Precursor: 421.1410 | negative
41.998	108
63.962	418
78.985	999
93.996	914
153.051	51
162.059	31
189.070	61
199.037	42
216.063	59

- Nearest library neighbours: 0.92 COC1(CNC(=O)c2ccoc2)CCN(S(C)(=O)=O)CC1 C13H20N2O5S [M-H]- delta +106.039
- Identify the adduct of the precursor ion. [M-H]-
- Enter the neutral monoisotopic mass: 422.1487
- Elemental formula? C18H25F3N2O4S
- Precursor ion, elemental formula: C18H24F3N2O4S-
- Exercise: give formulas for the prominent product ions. 162.059 C6H12NO2S-; 153.051 C9H7F2-; 93.996 CH4NO2S-; 78.985 CH3O2S-; 63.962 O2S-; 41.998 CNO-
- Structure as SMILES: COC1(CNC(=O)CCc2ccc(C(F)(F)F)cc2)CCN(S(C)(=O)=O)CC1
- Which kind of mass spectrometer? Orbitrap ID-X
- CE: NCE 60%
